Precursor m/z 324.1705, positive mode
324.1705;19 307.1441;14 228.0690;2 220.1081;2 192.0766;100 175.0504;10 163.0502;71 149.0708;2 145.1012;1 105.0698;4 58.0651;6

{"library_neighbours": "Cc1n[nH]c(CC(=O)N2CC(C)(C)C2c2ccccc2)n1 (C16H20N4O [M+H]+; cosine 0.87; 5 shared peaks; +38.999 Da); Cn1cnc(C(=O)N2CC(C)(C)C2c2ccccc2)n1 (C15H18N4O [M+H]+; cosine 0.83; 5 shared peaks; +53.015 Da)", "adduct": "[M+H]+", "formula": "C19H21N3O2", "smiles": "CC1(C)CN(C(=O)Nc2cccc(C(N)=O)c2)C1c1ccccc1", "instrument": "Orbitrap ID-X", "collision_energy": "NCE 15%"}
